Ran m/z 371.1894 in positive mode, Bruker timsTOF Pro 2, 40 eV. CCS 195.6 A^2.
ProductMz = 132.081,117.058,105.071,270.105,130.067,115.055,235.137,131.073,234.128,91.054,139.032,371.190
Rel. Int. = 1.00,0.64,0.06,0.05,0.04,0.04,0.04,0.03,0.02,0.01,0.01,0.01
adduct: [M+H]+
formula: C22H27ClN2O
smiles: OC1CCN(Cc2cccc(NC3CC(c4ccccc4Cl)C3)c2)CC1
